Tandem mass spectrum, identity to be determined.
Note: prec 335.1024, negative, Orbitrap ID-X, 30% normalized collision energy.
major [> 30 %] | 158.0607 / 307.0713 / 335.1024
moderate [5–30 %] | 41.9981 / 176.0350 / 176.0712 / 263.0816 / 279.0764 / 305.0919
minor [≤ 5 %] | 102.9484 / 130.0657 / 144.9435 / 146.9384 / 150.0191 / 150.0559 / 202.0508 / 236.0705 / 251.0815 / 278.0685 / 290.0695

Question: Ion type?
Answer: [M-H]-
Question: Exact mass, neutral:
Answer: 336.1110
Question: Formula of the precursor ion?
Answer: C19H15N2O4-
Question: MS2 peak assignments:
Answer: 307.0713 C17H11N2O4-, 279.0764 C16H11N2O3-, 158.0607 C10H8NO-
Question: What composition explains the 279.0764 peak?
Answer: C16H11N2O3-
Question: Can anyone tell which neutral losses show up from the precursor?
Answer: C2H4 (ethylene) to 307.0713
Question: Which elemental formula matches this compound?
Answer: C19H16N2O4
Question: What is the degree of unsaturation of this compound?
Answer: 13
Question: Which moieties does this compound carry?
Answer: amide; benzene ring; pyridine
Question: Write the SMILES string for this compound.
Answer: Cn1cc(C(=O)Nc2ccc3c(c2)OCCO3)c2ccccc2c1=O
Question: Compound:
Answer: CeMMEC1
